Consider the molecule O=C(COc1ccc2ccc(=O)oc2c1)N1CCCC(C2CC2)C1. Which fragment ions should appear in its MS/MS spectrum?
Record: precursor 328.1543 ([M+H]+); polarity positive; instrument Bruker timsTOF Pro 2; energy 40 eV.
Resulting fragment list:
{"ms2": [[96.081, 1.00, "C6H10N+"], [110.097, 0.32, "C7H12N+"], [124.112, 0.27, "C8H14N+"], [138.092, 0.48, "C8H12NO+"], [145.029, 0.41, "C9H5O2+"], [147.045, 0.35, "C9H7O2+"], [152.108, 0.24, "C9H14NO+"], [175.040, 0.83, "C10H7O3+"]]}
CCS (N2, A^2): 183.4
